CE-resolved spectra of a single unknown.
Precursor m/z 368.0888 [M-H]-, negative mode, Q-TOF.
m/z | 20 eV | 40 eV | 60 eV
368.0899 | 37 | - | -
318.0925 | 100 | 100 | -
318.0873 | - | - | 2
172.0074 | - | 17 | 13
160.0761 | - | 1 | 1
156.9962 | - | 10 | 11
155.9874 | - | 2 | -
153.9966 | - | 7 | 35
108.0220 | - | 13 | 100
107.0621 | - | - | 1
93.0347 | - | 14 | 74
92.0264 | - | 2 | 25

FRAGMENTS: 318.0925 C15H16N3O3S-; 172.0074 C6H6NO3S-; 156.9962 C6H5O3S-; 153.9966 C6H4NO2S-; 93.0347 C6H5O-
FORMULA: C16H17F2N3O3S
SMILES: O=S(=O)(NC1CCN(c2ccccn2)C1)c1ccccc1OC(F)F
NAME: 2-(difluoromethoxy)-N-[1-(pyridin-2-yl)pyrrolidin-3-yl]benzene-1-sulfonamide
